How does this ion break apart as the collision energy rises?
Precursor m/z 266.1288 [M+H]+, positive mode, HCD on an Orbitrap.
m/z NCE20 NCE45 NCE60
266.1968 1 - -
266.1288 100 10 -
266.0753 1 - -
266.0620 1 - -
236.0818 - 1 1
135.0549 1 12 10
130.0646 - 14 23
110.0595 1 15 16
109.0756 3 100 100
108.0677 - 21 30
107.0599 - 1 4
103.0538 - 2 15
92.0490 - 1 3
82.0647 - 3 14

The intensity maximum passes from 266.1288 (C16H16N3O+) at low energy to 109.0756 (C6H9N2+) at high energy.
Fragments	135.0549 C7H7N2O+, 130.0646 C9H8N+, 109.0756 C6H9N2+, 108.0677 C6H8N2+, 103.0538 C8H7+
Formula	C16H15N3O
Smiles	c1nccc(C)c1NC(=O)C(C)c1cccc(C#N)c1
